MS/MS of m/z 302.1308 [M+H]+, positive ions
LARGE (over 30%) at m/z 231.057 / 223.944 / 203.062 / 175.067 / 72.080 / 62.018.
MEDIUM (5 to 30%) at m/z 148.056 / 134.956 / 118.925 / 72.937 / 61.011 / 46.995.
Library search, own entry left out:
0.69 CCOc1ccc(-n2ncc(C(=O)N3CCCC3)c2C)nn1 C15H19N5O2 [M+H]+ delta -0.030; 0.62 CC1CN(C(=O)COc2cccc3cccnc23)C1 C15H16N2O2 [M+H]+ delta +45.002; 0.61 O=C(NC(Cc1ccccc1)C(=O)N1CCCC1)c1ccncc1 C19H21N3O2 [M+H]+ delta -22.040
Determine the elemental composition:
C16H16FN3O2
Assign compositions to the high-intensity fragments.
231.057 C12H8FN2O2+; 203.062 C11H8FN2O+; 175.067 C10H8FN2+; 72.080 C4H10N+
What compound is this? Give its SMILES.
O=C(Cn1nc(-c2ccccc2F)ccc1=O)N1CCCC1
Which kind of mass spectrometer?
Orbitrap ID-X, MSn scans merged into one pseudo-MS2
Energy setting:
stepped or merged NCE 15/20/40/60
